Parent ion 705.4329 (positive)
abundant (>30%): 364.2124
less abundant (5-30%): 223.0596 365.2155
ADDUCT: [2M+Na]+
NEUTRAL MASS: 341.2216
FORMULA: C19H27N5O
PRECURSOR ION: C38H54N10NaO2+
FRAGMENTS: 223.0596 C10H8N4NaO+
SMILES: CC(C)C1CCCN(C(=O)Nc2ccnn2Cc2ccccn2)CC1
INSTRUMENT: Bruker timsTOF Pro 2
COLLISION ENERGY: stepped 20/40/60 eV
CCS: 264.1
